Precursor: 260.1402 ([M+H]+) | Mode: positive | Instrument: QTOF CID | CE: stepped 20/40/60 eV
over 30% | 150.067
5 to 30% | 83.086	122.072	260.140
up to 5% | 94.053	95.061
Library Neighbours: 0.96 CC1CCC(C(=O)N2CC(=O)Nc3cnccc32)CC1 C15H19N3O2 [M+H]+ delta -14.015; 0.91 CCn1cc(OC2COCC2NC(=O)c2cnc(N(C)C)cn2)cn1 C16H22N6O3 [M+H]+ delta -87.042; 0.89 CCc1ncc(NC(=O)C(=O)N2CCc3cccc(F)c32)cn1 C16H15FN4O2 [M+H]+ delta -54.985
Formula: C14H17N3O2
Smiles: O=C1CN(C(=O)C2CCCCC2)c2ccncc2N1
Name: 1-cyclohexanecarbonyl-1H,2H,3H,4H-pyrido[3,4-b]pyrazin-3-one
